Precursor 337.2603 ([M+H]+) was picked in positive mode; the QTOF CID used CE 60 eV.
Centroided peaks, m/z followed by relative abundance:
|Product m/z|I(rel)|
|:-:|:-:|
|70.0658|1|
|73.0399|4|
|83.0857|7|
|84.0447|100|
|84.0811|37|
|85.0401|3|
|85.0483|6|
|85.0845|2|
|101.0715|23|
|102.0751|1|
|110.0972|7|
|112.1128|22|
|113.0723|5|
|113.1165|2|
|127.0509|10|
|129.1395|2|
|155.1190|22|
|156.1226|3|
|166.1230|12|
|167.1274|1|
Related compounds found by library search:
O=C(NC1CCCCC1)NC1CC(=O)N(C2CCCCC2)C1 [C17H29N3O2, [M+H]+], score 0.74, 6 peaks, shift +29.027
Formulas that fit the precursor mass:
C18H32N4O2 (+1.5 ppm), C17H36O6 (+5.5 ppm), C13H30F2N8 (-9.3 ppm); 13 CHNOPSFCl formulas within 10 ppm
From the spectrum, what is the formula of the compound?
C18H32N4O2
What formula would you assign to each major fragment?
155.1190 C8H15N2O+; 112.1128 C7H14N+; 101.0715 C4H9N2O+; 84.0811 C5H10N+; 84.0447 C4H6NO+
Which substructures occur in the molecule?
lactam, tertiary amine, urea, pyrrolidine
What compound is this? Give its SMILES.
O=C(NCCCN1CCCC1)NC1CC(=O)N(C2CCCCC2)C1
